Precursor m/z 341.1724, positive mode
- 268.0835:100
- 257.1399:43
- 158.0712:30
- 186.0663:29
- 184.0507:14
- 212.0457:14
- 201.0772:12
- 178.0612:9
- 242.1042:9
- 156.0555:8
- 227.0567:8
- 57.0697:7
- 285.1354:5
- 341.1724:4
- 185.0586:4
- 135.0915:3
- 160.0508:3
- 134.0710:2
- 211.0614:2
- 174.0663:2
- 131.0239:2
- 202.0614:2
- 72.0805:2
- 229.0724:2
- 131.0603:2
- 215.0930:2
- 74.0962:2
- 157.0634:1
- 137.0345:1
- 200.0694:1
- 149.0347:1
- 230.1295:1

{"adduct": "[M+H]+", "candidate_formulas": "C9H22ClFN10O (+0.2 ppm), C17H20N6O2 (+1.0 ppm), C16H30ClFO2S (+3.6 ppm), C16H24N2O6 (+5.0 ppm); 26 CHNOPSFCl formulas within 5 ppm", "formula": "C17H20N6O2", "diagnostic_ions": "57.0697 = butyl cation", "smiles": "CCCCNC(=O)c1cnn(-c2cc(-c3nc(C)no3)ccn2)c1C", "name": "N-BUTYL-5-METHYL-1-[4-(3-METHYL-1,2,4-OXADIAZOL-5-YL)PYRIDIN-2-YL]-1H-PYRAZOLE-4-CARBOXAMIDE", "instrument": "Orbitrap ID-X", "collision_energy": "NCE 45%"}
